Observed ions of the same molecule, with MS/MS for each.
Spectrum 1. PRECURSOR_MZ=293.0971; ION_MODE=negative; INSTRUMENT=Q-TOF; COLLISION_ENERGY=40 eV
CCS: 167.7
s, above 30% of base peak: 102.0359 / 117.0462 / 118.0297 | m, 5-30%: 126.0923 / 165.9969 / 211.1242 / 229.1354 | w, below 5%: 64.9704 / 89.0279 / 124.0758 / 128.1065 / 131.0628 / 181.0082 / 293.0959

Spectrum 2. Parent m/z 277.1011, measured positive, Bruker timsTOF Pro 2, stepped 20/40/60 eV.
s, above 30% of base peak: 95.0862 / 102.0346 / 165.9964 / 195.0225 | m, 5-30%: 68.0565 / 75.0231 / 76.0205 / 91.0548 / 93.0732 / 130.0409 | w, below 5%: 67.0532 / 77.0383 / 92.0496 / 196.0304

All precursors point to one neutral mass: 294.1044 from 293.0971 as [M-H]-, 294.1044 from 277.1011 as [M+H-H2O]+.
- State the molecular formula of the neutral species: C14H18N2O3S
- For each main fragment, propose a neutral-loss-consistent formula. from the [M-H]- precursor, 181.0082 C7H5N2O2S-, 165.9969 C7H4NO2S-, 126.0923 C7H12NO-, 102.0359 C7H4N-
- Suggested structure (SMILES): N#Cc1ccc(S(=O)(=O)NCC2CCCC(O)C2)cc1
